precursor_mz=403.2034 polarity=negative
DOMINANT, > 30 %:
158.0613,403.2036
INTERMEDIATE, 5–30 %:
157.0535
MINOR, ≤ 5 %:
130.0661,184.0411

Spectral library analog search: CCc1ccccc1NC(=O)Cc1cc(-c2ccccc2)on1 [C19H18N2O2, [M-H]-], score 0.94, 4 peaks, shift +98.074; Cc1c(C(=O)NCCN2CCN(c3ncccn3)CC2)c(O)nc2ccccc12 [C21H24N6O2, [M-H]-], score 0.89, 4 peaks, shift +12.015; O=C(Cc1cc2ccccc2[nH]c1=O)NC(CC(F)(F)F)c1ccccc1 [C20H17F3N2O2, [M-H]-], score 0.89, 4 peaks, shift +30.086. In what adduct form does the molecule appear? [M-H]-. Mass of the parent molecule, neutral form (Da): 404.2100. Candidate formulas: C18H33F4O3P (+0.8 ppm), C25H28N2O3 (+1.7 ppm), C12H30F2N8O3S (-5.7 ppm), C11H33N8O4PS (+5.9 ppm); 86 CHNOPSFCl formulas within 10 ppm. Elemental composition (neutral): C25H28N2O3. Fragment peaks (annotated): 184.0411 C11H6NO2-, 158.0613 C10H8NO-, 157.0535 C10H7NO-. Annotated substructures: amide, alcohol, benzene ring, pyridine. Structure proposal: O=C(Cc1cc2ccccc2[nH]c1=O)NC(c1ccccc1)C1(CO)CCCCC1. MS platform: Bruker timsTOF Pro 2. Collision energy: stepped 20/40/60 eV. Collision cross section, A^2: 200.8.
